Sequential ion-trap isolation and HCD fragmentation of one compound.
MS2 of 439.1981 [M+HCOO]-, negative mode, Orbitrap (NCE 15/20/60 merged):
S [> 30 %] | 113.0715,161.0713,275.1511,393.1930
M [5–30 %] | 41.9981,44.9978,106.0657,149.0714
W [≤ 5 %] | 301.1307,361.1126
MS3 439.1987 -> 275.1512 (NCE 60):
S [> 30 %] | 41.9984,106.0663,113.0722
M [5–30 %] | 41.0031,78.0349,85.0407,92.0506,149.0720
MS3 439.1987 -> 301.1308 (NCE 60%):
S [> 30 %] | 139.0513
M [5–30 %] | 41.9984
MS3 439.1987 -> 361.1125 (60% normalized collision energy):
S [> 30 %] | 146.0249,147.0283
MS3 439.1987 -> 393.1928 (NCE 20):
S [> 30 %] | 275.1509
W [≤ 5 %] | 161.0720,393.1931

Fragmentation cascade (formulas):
C23H27N4O5- -(C9H8O3)-> C14H19N4O2-
C23H27N4O5- -(C8H10O2)-> C15H17N4O3-
C23H27N4O5- -(CH2O2)-> C22H25N4O3-
Question: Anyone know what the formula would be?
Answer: C22H26N4O3
Question: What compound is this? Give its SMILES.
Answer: O=C(CCNC(=O)C1CCCN1C(=O)Cc1ccccc1)NCc1cccnc1
